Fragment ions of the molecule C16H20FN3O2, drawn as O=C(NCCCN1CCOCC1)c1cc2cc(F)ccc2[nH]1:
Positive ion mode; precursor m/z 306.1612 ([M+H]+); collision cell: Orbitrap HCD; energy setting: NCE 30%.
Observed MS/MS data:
>30%: m/z 219.093 [C12H12FN2O+]
5-30%: m/z 148.056 / 162.035 [C9H5FNO+] / 306.162 [C16H21FN3O2+]
